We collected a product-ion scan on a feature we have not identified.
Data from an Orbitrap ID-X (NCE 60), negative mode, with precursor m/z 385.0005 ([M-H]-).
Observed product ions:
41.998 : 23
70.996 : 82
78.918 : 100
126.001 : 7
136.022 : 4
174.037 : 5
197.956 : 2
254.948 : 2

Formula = C18H15BrN2OS
Smiles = Cc1nc(-c2ccccc2)sc1CNC(=O)c1cccc(Br)c1
